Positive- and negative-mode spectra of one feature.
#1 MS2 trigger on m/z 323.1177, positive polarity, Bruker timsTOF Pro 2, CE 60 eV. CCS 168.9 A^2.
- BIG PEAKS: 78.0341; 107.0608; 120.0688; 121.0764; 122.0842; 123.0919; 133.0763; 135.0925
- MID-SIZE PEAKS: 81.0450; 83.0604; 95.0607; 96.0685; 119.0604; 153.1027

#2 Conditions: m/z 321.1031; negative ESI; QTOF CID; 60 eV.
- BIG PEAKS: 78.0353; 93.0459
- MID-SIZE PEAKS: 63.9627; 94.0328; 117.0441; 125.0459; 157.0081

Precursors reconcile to 322.1104 from 323.1177 as [M+H]+; 322.1104 from 321.1031 as [M-H]-.
1. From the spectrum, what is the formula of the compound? C14H18N4O3S
2. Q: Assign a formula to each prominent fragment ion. from the [M-H]- precursor, 157.0081 C5H5N2O2S-, 117.0441 C7H5N2-, 94.0328 C2H8NOS-, 93.0459 C5H5N2-, 78.0353 C5H4N-
3. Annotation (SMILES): Cn1ccnc1C1OCCC1CNS(=O)(=O)c1cccnc1
4. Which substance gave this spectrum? N-{[(2R,3S)-2-(1-methyl-1H-imidazol-2-yl)oxolan-3-yl]methyl}pyridine-3-sulfonamide
